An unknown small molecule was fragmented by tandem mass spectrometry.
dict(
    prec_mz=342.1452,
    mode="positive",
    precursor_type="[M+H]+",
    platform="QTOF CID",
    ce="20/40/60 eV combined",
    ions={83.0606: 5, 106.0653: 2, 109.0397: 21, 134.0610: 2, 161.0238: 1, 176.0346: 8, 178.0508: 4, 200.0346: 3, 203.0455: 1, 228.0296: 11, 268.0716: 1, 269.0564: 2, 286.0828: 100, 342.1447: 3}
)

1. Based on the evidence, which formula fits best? C18H19N3O4
2. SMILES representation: Cc1nn(C(C)(C)C)cc1C(=O)Nc1ccc2oc(C(=O)O)cc2c1
3. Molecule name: 5-(1-tert-butyl-3-methyl-1H-pyrazole-4-amido)-1-benzofuran-2-carboxylic acid
